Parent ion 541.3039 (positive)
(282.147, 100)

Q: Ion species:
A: [2M+Na]+
Q: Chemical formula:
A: C16H21NO2
Q: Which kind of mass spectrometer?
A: Bruker timsTOF Pro 2
Q: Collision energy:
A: 20 eV
Q: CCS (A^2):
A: 254.1
